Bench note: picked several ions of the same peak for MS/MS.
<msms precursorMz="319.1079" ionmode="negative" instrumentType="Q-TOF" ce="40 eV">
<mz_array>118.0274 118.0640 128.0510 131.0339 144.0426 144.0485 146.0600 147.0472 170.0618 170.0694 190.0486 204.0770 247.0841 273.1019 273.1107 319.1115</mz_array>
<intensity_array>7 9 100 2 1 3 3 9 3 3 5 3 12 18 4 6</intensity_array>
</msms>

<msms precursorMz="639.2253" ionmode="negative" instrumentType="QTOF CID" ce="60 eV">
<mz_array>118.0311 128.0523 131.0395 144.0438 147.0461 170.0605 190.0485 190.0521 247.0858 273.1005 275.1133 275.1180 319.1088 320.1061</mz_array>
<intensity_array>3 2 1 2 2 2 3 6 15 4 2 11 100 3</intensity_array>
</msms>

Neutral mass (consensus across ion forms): 320.1152 from 319.1079 as [M-H]-, 320.1163 from 639.2253 as [2M-H]-
formula	C19H16N2O3
fragments	from the [M-H]- precursor, 273.1019 C18H13N2O-; 247.0841 C16H11N2O-; 128.0510 C9H6N-; 118.0640 C8H8N-; 118.0274 C7H4NO-
smiles	O=C(O)CCc1ccc(NC(=O)c2ccc3ncccc3c2)cc1
